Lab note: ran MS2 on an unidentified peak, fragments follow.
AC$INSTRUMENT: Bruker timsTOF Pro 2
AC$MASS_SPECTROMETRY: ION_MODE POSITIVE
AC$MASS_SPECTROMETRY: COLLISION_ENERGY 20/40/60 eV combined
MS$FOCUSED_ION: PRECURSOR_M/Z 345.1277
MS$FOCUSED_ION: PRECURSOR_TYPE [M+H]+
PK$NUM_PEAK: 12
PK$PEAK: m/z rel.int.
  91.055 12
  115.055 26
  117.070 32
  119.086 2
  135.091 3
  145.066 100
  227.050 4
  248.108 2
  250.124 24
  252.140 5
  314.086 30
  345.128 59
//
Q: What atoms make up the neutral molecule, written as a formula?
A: C18H20N2O3S
Q: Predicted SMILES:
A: CNS(=O)(=O)c1ccc(NC(=O)c2ccc3c(c2)CCC3)cc1C
